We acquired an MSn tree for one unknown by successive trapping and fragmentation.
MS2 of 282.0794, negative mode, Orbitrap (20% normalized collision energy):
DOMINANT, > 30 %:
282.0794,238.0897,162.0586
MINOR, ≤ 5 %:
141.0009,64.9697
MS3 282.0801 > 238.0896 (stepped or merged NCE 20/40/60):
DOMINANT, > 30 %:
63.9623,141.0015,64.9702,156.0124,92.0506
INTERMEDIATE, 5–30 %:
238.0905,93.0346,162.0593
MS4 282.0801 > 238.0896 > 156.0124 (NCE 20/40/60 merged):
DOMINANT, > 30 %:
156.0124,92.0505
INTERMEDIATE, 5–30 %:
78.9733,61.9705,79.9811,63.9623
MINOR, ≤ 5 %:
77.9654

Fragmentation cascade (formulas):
C13H16NO4S- -(CO2)-> C12H16NO2S- -(C6H10)-> C6H6NO2S-
{"adduct": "[M-H]-", "formula": "C13H17NO4S", "smiles": "O=S(=O)(c1cccc(C(=O)O)c1)N1CCCCCC1"}
